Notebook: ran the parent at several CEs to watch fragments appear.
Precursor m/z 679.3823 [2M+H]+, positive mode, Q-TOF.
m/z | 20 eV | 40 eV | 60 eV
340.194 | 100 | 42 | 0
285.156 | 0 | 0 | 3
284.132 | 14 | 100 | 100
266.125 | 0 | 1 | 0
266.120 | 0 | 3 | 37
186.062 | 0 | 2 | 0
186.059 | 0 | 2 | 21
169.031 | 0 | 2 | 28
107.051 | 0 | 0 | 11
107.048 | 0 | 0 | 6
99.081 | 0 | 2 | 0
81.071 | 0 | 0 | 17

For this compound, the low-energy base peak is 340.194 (C18H30NO3S+) and the high-energy base peak is 284.132 (C14H22NO3S+).
FRAGMENTS	340.194 C18H30NO3S+, 284.132 C14H22NO3S+, 266.120 C14H20NO2S+, 186.059 C8H12NO2S+, 169.031 C8H9O2S+, 81.071 C6H9+
FORMULA	C18H29NO3S
SMILES	CC(C)(C)OC1CC(NCc2ccc(S(C)(=O)=O)cc2)C1(C)C
